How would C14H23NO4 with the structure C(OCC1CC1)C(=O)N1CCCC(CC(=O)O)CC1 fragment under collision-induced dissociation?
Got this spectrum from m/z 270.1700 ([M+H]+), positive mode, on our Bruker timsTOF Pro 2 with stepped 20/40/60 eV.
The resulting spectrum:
strong [>30%]: 96.0817 [C6H10N+] 140.1077 [C8H14NO+] 216.1237 [C10H18NO4+] | medium [5-30%]: 270.1706 [C14H24NO4+] | weak [<5%]: 170.1180 [C9H16NO2+] 198.1129 [C10H16NO3+] 224.1650 [C13H22NO2+] 228.1234 [C11H18NO4+]
Collision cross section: 164.1
